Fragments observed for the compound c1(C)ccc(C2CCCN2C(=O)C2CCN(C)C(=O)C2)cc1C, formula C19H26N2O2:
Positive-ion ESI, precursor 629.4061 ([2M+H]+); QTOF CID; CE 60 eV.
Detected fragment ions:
strong (>30%): 140.0714 [C7H10NO2+] 159.1175 [C12H15+] 315.2066 [C19H27N2O2+]
medium (5-30%): 176.1441 [C12H18N+] 112.0764 [C6H10NO+] 157.0971 [C7H13N2O2+]
weak (<5%): 284.1648 [C18H22NO2+] 169.0981 [C8H13N2O2+] 119.0862 [C9H11+] 144.0935 [C11H12+] 131.0864 [C10H11+] 94.0650 [C6H8N+]
CCS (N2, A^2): 247.2
